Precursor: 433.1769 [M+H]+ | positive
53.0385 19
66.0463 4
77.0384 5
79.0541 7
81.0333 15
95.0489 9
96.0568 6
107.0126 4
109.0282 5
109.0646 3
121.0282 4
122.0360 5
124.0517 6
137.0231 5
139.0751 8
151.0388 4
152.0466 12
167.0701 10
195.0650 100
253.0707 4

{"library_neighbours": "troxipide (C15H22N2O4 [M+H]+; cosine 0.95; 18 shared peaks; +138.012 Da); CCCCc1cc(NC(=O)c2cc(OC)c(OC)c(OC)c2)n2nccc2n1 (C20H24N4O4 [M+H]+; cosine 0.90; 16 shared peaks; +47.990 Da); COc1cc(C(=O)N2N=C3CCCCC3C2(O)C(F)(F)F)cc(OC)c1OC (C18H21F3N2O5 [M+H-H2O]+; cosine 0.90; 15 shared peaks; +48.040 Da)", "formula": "C22H25FN2O6", "smiles": "COc1cc(C(=O)OCC(=O)N2CCN(c3ccccc3F)CC2)cc(OC)c1OC", "name": "2-[4-(2-FLUOROPHENYL)PIPERAZIN-1-YL]-2-OXOETHYL 3,4,5-TRIMETHOXYBENZOATE", "instrument": "Orbitrap ID-X, MSn scans merged into one pseudo-MS2", "collision_energy": "stepped or merged NCE 15/20/40/60"}
